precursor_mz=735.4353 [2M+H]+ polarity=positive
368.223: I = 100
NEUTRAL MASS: 367.2147
FORMULA: C23H29NO3
PRECURSOR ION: C46H59N2O6+
INSTRUMENT: Bruker timsTOF Pro 2
COLLISION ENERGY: 20 eV
CCS: 285.5
